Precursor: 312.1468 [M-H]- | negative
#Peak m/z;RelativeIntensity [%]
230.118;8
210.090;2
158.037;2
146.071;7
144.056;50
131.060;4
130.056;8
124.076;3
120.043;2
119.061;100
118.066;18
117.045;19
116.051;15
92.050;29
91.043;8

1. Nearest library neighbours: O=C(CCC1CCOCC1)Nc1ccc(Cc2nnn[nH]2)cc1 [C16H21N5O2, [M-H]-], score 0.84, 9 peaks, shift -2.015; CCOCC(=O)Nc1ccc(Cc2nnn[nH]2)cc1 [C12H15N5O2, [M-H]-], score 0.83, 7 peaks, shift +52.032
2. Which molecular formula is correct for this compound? C16H19N5O2
3. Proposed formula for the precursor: C16H18N5O2-
4. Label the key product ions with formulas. 144.056 C8H6N3-, 118.066 C8H8N-, 92.050 C6H6N-
5. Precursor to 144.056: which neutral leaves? C8H12N2O2
6. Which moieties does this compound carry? amide, benzene ring
7. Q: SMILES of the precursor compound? C12(CCOCC1)CC2C(=O)Nc1ccc(Cc2nnn[nH]2)cc1
8. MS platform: Bruker timsTOF Pro 2
9. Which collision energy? 60 eV
10. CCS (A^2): 183.3
